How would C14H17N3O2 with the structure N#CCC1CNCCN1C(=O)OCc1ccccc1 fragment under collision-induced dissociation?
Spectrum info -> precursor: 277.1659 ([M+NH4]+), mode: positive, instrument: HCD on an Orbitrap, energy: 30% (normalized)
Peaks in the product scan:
strong (>30%): 91.0538 [C7H7+] 128.0576 [C5H8N2O2+] 175.1227 [C11H15N2+] 219.1127 [C12H15N2O2+]
medium (5-30%): 59.0600 [C2H7N2+] 83.0600 [C4H7N2+] 84.0677 [C4H8N2+]
